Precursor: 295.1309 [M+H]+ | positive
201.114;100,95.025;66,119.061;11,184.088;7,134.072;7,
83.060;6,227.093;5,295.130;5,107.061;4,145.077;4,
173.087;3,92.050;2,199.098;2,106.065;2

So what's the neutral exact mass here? 294.1229
Candidate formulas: C12H23O6P (+1.4 ppm), C15H14N6O (+2.4 ppm), C12H18N6OS (-9.0 ppm), C12H24ClN2O2P (-9.4 ppm); 34 CHNOPSFCl formulas within 10 ppm
What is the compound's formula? C15H14N6O
Note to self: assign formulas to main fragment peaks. 201.114 C11H13N4+, 184.088 C11H10N3+, 95.025 C4H3N2O+
Top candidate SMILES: O=C(Nc1cccc(-c2nc(C3CC3)n[nH]2)c1)c1cn[nH]c1
Instrument: Bruker timsTOF Pro 2
CE: 40 eV
CCS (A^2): 177.8
